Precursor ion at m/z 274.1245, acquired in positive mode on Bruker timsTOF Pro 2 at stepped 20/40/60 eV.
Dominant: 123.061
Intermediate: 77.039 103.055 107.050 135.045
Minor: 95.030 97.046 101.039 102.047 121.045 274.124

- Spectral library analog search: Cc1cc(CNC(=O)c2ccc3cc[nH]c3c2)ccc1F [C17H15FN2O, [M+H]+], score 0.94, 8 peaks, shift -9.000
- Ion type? [M+H]+
- Formula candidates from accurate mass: C10H22Cl2FN3 (-0.9 ppm), C16H16FNO2 (+2.6 ppm), C16H19NOS (-5.5 ppm); 21 CHNOPSFCl formulas within 10 ppm
- Write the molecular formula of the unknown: C16H16FNO2
- Structural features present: carboxylic acid; secondary amine; benzene ring; aryl fluoride
- Molecular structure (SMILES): Cc1ccc(F)c(CNCc2ccc(C(=O)O)cc2)c1
